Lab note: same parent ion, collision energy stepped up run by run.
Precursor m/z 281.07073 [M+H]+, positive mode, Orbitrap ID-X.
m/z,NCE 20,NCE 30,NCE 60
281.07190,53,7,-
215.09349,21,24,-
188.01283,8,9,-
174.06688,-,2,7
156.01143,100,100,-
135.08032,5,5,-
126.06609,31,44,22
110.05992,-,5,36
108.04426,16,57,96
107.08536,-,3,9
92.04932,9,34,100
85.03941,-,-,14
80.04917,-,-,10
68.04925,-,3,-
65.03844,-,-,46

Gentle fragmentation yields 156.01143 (C6H6NO2S+) as the main ion, while stronger fragmentation makes 92.04932 (C6H6N+) the main ion.
{"formula": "C11H12N4O3S", "smiles": "COc1cc(NS(=O)(=O)c2ccc(N)cc2)ncn1", "name": "sulfamonomethoxine"}
